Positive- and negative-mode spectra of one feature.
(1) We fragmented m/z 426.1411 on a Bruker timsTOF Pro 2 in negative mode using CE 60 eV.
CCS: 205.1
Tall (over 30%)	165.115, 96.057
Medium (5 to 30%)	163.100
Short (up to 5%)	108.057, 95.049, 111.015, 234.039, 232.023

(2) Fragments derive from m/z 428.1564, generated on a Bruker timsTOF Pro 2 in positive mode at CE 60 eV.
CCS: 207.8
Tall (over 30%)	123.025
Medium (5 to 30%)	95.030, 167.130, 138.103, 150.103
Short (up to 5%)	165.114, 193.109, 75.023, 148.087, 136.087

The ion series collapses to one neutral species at 427.1484 from 426.1411 as [M-H]-, 427.1491 from 428.1564 as [M+H]+.
Question: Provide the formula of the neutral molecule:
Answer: C21H22FN5O2S
Question: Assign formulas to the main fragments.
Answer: from the [M-H]- precursor, 165.115 C8H13N4-; 96.057 C4H6N3-
Question: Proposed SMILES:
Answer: Cc1nc(C2CCCN(C(=O)c3sc(NC(=O)c4cccc(F)c4)cc3C)C2)n[nH]1
Question: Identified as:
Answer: 3-fluoro-N-{4-methyl-5-[3-(5-methyl-1H-1,2,4-triazol-3-yl)piperidine-1-carbonyl]thiophen-2-yl}benzamide
